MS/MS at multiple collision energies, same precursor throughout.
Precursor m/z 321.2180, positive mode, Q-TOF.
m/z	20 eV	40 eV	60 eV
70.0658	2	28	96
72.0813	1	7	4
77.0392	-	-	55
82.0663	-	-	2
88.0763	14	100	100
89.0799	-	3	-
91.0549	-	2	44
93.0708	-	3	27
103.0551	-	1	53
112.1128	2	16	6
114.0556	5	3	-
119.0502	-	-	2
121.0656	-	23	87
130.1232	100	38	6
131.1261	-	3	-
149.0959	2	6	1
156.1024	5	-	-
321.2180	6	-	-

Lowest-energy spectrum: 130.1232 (C7H16NO+) on top. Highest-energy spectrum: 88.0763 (C4H10NO+) on top.
Ionized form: [M+H]+. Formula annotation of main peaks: 130.1232 C7H16NO+; 121.0656 C8H9O+; 112.1128 C7H14N+; 103.0551 C8H7+; 93.0708 C7H9+; 91.0549 C7H7+; 88.0763 C4H10NO+; 77.0392 C6H5+. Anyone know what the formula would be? C18H28N2O3. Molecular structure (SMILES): CCOc1ccc(CCNC(=O)N2CCC(C)OC(C)C2)cc1.
